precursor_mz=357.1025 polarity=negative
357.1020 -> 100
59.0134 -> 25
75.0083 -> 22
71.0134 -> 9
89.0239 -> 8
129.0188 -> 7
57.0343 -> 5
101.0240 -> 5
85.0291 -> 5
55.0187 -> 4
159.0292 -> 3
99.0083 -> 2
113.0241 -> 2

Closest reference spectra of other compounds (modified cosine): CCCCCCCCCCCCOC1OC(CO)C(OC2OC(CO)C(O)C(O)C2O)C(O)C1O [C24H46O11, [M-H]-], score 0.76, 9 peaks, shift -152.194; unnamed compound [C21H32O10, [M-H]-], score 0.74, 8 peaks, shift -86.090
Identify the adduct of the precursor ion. [M-H]-
Uncharged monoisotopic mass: 358.1111
Based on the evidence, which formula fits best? C12H22O12
What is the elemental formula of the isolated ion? C12H21O12-
Which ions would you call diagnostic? 113.0241 = hexuronic-acid or hexose ring fragment, 59.0134 = acetate or sugar cross-ring ion
Class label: Lipids and lipid-like molecules > Fatty Acyls > Fatty acyl glycosides
Which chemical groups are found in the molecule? carboxylic acid; alcohol; glycoside
Deduced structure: O=C(O)C(O)C(O)C(OC1OC(CO)C(O)C(O)C1O)C(O)CO
State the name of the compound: Lactobionic acid
Which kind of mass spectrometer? Orbitrap ID-X, MSn scans merged into one pseudo-MS2
Which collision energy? merged NCE 20/40/45/60
